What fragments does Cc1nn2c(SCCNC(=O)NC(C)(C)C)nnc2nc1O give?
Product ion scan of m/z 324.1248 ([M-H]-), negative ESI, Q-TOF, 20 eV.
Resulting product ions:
strong (>30%): 184.030 324.125
medium (5-30%): 251.036 225.057 283.099 181.007 210.009
